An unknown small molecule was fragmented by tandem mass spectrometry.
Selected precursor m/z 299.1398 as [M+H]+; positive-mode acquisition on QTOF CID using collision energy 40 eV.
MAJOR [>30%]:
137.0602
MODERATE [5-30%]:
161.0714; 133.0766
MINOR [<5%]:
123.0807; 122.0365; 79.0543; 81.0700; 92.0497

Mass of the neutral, [M+H]+ basis: 299.1398 - 1.0073 = 298.1325 Da
Candidates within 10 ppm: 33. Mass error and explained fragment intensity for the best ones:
C14H19FN2O4 -1.2 ppm, 100%
C17H18N2O3 +2.6 ppm, 100%
C11H19N6O2P +6.1 ppm, 100%
C10H15FN8O2 +7.8 ppm, 100%
Tied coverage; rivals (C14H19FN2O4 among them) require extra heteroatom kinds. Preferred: C17H18N2O3, +2.6 ppm, RDBE 10.
With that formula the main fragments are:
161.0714 C9H9N2O+, loss of C8H10O2
137.0602 C8H9O2+, loss of C9H10N2O
133.0766 C8H9N2+, loss of C9H10O3
122.0365 C7H6O2+, loss of C10H13N2O
Cleaved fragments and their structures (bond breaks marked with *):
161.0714 *N1CC(=O)N(C)c2ccccc21
137.0602 *C(=O)c1oc(CC)cc1C
The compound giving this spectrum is 4-(5-ethyl-3-methylfuran-2-carbonyl)-1-methyl-1,2,3,4-tetrahydroquinoxalin-2-one, C17H18N2O3, SMILES CCc1cc(C)c(C(=O)N2CC(=O)N(C)c3ccccc32)o1.
